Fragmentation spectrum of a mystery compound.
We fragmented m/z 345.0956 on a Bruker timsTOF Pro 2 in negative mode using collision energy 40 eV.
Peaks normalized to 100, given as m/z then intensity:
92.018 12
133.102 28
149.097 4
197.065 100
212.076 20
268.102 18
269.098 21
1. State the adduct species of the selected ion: [M-H]-
2. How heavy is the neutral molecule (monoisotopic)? 346.1021
3. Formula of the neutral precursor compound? C14H22N2O4S2
4. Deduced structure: CC(C)(C)c1ccc(S(=O)(=O)NCC(=O)N=S(C)(C)=O)cc1
